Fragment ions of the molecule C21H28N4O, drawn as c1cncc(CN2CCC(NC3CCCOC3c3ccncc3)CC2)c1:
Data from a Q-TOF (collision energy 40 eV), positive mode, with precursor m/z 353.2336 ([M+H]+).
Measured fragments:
82.0647:4[C5H8N+] 92.0501:100[C6H6N+] 94.0653:8[C6H8N+] 106.0654:14[C7H8N+] 120.0811:3[C8H10N+] 146.0969:2[C10H12N+] 147.0919:59[C9H11N2+] 162.0921:3[C10H12NO+] 173.1078:20[C11H13N2+] 175.1236:37[C11H15N2+] 179.1175:2[C10H15N2O+] 233.1658:2[C14H21N2O+]
CCS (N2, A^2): 180.2
